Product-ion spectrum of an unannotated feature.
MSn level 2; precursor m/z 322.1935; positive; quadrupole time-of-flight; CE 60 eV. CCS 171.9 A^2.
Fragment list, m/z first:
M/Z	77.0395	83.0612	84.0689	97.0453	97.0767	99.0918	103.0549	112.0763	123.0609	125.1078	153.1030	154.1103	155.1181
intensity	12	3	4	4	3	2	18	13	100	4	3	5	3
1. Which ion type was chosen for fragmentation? [M+H]+
2. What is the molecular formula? C17H24FN3O2
3. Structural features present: amide; tertiary amine; benzene ring; piperazine; aryl fluoride
4. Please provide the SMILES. Cc1ccc(F)c(CN2CCN(C3(C(N)=O)CCOC3)CC2)c1
